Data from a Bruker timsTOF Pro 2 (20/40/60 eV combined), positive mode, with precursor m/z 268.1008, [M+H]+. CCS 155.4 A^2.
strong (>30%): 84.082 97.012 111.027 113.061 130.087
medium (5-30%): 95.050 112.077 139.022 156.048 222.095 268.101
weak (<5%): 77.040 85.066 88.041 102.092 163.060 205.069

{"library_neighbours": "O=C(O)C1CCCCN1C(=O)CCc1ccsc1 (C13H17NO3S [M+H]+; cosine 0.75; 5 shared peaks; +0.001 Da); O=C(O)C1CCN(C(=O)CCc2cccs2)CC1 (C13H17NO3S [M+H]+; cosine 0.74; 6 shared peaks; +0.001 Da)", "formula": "C13H17NO3S", "fragments": "130.087 C6H12NO2+, 111.027 C6H7S+, 97.012 C5H5S+", "smiles": "CC(NC(=O)CCc1ccsc1)(C(=O)O)C1CC1", "name": "2-cyclopropyl-2-[3-(thiophen-3-yl)propanamido]propanoic acid"}
